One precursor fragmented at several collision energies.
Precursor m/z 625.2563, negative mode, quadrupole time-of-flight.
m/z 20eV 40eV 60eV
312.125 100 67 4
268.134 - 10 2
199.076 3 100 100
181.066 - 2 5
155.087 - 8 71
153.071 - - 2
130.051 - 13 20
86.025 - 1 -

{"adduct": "[2M-H]-", "formula": "C18H19NO4", "name": "4-[3-(naphthalen-2-yl)propanoyl]morpholine-3-carboxylic acid", "smiles": "O=C(O)C1COCCN1C(=O)CCc1ccc2ccccc2c1"}
